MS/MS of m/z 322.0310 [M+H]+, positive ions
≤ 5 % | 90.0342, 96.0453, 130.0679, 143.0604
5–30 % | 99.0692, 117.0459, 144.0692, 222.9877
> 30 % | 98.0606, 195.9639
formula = C12H12BrN5O
fragments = 98.0606 C5H8NO+, 96.0453 C5H6NO+
groups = lactam, pyridine, aryl bromide
smiles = CN1CCC(n2cc(-c3cncc(Br)c3)nn2)C1=O
instrument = Bruker timsTOF Pro 2
collision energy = 40 eV
